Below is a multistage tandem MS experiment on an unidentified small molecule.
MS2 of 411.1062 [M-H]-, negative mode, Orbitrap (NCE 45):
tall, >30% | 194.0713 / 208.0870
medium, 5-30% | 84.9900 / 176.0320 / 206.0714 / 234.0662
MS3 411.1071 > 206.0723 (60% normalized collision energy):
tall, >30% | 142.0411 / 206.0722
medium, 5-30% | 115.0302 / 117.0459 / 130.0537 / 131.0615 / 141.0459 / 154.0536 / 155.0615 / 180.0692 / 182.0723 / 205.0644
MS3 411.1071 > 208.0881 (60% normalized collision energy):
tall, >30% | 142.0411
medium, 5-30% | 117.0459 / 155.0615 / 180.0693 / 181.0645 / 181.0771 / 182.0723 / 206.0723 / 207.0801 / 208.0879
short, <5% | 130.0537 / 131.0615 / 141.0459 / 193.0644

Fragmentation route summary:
C21H14F3N4O2- -(C8H6F3NO2)-> C13H8N3-
C21H14F3N4O2- -(C8H4F3NO2)-> C13H10N3-
FORMULA	C21H15F3N4O2
SMILES	O=C(Cn1c(-c2ccccn2)nc2ccccc21)Nc1ccc(OC(F)(F)F)cc1
